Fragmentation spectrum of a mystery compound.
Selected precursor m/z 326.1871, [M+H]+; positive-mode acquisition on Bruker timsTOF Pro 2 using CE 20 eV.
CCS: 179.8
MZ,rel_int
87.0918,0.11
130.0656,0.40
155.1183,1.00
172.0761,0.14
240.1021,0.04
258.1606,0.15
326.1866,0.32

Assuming [M+H]+, what neutral mass results? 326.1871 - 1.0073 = 325.1798 Da.
A 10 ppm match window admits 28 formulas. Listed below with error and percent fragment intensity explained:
C10H25FN7O2P +2.1 ppm, 100%
C19H23N3O2 +2.4 ppm, 100%
C12H20FN9O +7.2 ppm, 98%
Rather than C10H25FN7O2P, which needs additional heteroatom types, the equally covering C19H23N3O2 is selected (+2.4 ppm, RDBE 10).
Consistent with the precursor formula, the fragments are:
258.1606 C15H20N3O+, loss of C4H4O
172.0761 C11H10NO+, loss of C8H14N2O
155.1183 C8H15N2O+, loss of C11H9NO
130.0656 C9H8N+, loss of C10H16N2O2; indolylmethyl (quinolinium)
87.0918 C4H11N2+, loss of C15H13NO2
Fragments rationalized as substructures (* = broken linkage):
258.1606 *N1CCN(C(=O)CCc2c[nH]c3ccccc23)CC1
172.0761 *C(=O)CCc1c[nH]c2ccccc12
155.1183 *N1CCN(C(=O)C2CC2)CC1
130.0656 *Cc1c[nH]c2ccccc12
The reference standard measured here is 1-(4-cyclopropanecarbonylpiperazin-1-yl)-3-(1H-indol-3-yl)propan-1-one, C19H23N3O2, O=C(CCc1c[nH]c2ccccc12)N1CCN(C(=O)C2CC2)CC1.
